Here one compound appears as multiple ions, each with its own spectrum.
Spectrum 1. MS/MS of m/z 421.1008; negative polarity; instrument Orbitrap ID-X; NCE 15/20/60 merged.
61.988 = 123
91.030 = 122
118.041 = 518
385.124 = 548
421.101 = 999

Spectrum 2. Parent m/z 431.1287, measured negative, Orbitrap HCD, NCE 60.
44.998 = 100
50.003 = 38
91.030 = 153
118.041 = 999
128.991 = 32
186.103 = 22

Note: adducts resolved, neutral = 386.1314 from 421.1008 as [M+Cl]-; 386.1305 from 431.1287 as [M+HCOO]-.
Question: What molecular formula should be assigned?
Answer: C20H20ClFN4O
Question: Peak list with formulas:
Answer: from the [M+HCOO]- precursor, 128.991 C6H3ClF-; 118.041 C6H4N3-; 91.030 C5H3N2-; 50.003 C3N-
Question: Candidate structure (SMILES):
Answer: CC(NC(=O)C1CCN(c2ccc(C#N)cn2)CC1)c1ccc(Cl)c(F)c1
